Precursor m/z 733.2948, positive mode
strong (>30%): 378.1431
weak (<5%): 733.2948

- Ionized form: [2M+Na]+
- Exact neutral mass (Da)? 355.1532
- What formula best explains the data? C19H21N3O4
- Top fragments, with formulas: 378.1431 C19H21N3NaO4+
- Output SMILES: O=C(C1CCCN(c2ccccc2)C1=O)N1CC(c2cc(CO)on2)C1
- MS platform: Bruker timsTOF Pro 2
- Which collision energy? 20/40/60 eV combined
- Collision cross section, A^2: 245.0
